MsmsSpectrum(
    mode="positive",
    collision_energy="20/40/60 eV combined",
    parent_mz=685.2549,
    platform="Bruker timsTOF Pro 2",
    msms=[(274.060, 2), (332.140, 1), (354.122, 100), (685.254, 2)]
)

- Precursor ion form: [2M+Na]+
- So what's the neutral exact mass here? 331.1321
- Give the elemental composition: C20H17N3O2
- Which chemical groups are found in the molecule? imide; nitrile; pyridine
- Compound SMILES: N#Cc1c(CN2C(=O)C3C4C=CC(CC4)C3C2=O)cn2ccccc12
